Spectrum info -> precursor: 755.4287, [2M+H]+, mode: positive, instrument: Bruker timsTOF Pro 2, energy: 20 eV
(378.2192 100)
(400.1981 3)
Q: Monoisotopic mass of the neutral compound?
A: 377.2103
Q: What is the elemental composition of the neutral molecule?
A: C23H27N3O2
Q: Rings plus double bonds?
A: 12
